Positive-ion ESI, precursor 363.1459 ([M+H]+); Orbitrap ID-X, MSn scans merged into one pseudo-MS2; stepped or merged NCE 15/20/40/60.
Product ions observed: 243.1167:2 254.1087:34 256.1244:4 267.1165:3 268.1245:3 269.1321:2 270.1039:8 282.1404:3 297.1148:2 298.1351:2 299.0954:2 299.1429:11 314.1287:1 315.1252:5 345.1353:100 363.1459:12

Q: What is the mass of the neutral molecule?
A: 362.1390
Q: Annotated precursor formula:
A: C17H20FN4O4+
Q: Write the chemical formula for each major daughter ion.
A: 345.1353 C17H18FN4O3+; 315.1252 C16H16FN4O2+; 299.1429 C17H18FN3O+; 270.1039 C15H13FN3O+; 254.1087 C15H13FN3+
Q: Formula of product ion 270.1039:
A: C15H13FN3O+
Q: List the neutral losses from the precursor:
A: H2O (water) to 345.1353
Q: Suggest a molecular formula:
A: C17H19FN4O4
Q: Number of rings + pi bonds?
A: 10
Q: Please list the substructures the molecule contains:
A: alcohol; aniline nitrogen; nitro; benzene ring; pyrimidine; aryl fluoride
Q: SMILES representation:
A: CC(C)(O)c1ncc(-c2cc([N+](=O)[O-])c(N)c(C3CCCO3)c2F)cn1
